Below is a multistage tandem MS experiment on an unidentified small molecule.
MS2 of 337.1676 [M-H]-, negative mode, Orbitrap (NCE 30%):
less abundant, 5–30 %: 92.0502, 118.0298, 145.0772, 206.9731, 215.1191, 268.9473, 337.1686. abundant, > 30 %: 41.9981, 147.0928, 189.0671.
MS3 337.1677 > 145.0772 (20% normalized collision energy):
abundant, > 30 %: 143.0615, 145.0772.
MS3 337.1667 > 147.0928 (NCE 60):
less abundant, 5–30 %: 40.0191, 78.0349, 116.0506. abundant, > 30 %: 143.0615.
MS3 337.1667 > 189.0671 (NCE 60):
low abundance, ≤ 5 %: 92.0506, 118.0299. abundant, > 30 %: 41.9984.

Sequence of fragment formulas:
C19H21N4O2- -(C10H12N2O2)-> C9H9N2-
C19H21N4O2- -(C10H10N2O2)-> C9H11N2-
C19H21N4O2- -(C9H12N2)-> C10H9N2O2-
Formula	C19H22N4O2
Smiles	CCNC(=O)c1ccc(NC(=O)N2CCCC2c2cccnc2)cc1
